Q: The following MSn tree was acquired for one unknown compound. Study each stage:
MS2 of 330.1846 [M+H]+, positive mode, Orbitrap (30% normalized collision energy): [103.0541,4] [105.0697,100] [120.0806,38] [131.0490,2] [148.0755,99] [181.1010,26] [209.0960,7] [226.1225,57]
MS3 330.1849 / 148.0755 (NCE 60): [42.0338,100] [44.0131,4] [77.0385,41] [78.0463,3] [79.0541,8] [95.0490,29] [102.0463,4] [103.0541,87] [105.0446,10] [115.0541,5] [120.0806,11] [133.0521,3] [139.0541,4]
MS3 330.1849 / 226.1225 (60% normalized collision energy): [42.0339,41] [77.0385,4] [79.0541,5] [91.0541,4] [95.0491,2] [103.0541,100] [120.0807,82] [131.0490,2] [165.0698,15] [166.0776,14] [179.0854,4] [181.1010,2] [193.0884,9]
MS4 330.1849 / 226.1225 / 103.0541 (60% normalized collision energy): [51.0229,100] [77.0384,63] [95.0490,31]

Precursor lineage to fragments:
C23H24NO+, minus C14H14 gives C9H10NO+
C23H24NO+, minus C8H8 gives C15H16NO+, minus C7H9NO gives C8H7+
- Formula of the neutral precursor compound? C23H23NO
- Can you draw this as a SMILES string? CC(NC(=O)C(C)(c1ccccc1)c1ccccc1)c1ccccc1
